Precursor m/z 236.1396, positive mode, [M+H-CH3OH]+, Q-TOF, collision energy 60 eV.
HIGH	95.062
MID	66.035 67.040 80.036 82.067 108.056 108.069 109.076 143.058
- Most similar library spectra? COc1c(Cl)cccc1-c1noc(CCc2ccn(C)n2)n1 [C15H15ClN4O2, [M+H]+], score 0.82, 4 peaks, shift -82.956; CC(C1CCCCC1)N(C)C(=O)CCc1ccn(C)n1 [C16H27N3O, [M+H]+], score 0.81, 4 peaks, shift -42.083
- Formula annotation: C13H21N3O3
- SMILES: COCC1CC(OC)CN1C(=O)Cc1ccnn1C
